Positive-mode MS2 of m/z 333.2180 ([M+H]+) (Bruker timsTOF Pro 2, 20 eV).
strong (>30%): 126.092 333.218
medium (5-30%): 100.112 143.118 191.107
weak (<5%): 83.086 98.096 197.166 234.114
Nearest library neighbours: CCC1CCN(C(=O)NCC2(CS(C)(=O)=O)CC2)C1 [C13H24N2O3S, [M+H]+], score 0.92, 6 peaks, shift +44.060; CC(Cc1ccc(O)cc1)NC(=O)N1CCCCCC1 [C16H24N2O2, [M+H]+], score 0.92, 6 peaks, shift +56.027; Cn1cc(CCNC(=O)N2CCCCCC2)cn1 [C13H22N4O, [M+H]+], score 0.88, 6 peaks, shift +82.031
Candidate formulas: C19H28N2O3 (+2.2 ppm), C17H30F2N2S (+2.9 ppm), C14H29ClN6O (+4.8 ppm), C16H29F5O (-9.4 ppm), C24H28O (-9.9 ppm); 19 CHNOPSFCl formulas within 10 ppm
So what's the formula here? C19H28N2O3
Precursor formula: C19H29N2O3+
Substructure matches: urea, benzene ring, piperidine
Annotated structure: CC1CCCCN1C(=O)NCC(C)(C)c1ccc2c(c1)OCCO2
